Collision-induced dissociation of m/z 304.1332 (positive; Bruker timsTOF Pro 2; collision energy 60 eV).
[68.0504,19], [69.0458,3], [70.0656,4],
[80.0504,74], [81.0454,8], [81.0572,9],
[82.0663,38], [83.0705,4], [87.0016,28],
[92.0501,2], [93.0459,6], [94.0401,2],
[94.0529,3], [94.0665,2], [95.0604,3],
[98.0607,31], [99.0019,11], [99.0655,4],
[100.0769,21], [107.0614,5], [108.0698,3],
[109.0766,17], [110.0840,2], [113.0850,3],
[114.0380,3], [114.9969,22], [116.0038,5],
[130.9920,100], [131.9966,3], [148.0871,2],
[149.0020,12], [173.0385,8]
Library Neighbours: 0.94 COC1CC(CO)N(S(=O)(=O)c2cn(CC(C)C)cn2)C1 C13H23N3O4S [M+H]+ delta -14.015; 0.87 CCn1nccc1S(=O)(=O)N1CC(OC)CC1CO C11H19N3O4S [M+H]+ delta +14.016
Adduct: [M+H]+
Neutral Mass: 303.1253
Formula: C12H21N3O4S
Rdbe: 4
Groups: alcohol, methoxy, sulfonamide, pyrrolidine, imidazole
Smiles: COC1CC(CO)N(S(=O)(=O)c2cn(C(C)C)cn2)C1
Name: [(2S,4S)-4-methoxy-1-{[1-(propan-2-yl)-1H-imidazol-4-yl]sulfonyl}pyrrolidin-2-yl]methanol
